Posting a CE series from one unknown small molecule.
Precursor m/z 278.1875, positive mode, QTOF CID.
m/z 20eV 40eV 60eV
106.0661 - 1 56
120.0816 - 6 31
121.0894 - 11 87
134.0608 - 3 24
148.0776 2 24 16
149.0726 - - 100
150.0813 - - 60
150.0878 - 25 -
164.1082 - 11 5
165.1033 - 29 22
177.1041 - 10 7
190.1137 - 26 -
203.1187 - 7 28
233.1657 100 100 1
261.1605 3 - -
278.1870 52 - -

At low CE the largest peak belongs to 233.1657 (C14H21N2O+); by high CE, 149.0726 (C8H9N2O+) is largest.
adduct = [M+H]+
fragments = 233.1657 C14H21N2O+; 203.1187 C12H15N2O+; 177.1041 C10H13N2O+; 165.1033 C9H13N2O+; 150.0813 C8H10N2O+; 149.0726 C8H9N2O+; 148.0776 C9H10NO+; 134.0608 C8H8NO+
formula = C15H23N3O2
smiles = CC(C)c1ccc(C(=O)NC(C(N)=O)C(C)(C)C)cn1
